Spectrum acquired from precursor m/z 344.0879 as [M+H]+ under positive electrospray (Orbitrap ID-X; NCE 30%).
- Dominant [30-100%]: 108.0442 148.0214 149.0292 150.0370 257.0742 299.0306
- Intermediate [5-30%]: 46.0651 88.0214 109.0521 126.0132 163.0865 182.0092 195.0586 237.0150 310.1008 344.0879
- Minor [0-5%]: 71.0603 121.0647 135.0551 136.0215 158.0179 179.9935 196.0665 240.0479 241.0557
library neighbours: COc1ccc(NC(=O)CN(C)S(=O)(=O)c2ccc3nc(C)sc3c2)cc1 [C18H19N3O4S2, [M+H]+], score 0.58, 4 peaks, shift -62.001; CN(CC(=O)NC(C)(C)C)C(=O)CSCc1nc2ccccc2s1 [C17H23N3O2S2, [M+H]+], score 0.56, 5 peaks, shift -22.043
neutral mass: 343.0813
formula: C17H17N3OS2
groups: aniline nitrogen; benzene ring; thiazole
smiles: CCNC(=S)Nc1ccc(OCc2nc3ccccc3s2)cc1
